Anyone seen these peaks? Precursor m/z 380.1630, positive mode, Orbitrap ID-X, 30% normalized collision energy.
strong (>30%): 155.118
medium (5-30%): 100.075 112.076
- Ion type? [M+H]+
- Which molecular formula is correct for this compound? C18H25N3O4S
- Annotate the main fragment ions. 155.118 C8H15N2O+; 112.076 C6H10NO+; 100.075 C5H10NO+
- Groups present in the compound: ester; amide; methoxy; tertiary amine; thiophene
- What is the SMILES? COC(=O)c1c(NC(=O)CN2CCCN(C(C)=O)CC2)sc2c1CCC2
- Compound: methyl 2-{[(4-acetyl-1,4-diazepan-1-yl)acetyl]amino}-5,6-dihydro-4H-cyclopenta[b]thiophene-3-carboxylate
